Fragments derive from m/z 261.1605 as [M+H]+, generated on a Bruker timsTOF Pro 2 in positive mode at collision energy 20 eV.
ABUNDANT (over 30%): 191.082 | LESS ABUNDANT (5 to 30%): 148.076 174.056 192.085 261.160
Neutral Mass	260.1525
Formula	C15H20N2O2
Groups	amide; lactam; benzene ring
Smiles	CCC(C)(C)NC(=O)c1ccc2c(c1)CCC(=O)N2
